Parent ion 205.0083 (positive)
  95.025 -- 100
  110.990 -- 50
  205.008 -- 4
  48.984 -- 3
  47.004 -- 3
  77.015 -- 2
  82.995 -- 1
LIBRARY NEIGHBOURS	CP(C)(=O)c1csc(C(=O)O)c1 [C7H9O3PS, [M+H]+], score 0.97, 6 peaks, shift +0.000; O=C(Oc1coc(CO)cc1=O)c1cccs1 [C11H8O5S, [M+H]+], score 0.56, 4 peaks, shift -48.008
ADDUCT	[M+H]+
NEUTRAL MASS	204.0010
FORMULA	C7H9O3PS
FRAGMENTS	110.990 C5H3OS+
SMILES	c1(C(=O)O)ccc(P(C)(C)=O)s1
INSTRUMENT	Orbitrap ID-X
COLLISION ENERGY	NCE 45
